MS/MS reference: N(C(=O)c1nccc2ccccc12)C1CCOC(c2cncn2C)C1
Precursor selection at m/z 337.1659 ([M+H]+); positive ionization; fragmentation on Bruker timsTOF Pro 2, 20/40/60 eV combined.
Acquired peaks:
165.1028 1000, 337.1668 697, 128.0499 631, 208.1087 550, 229.0978 521, 135.0922 390, 109.0765 209, 83.0612 178, 156.0449 126, 147.0919 72, 106.0652 62, 130.0652 57
Collision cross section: 188.2
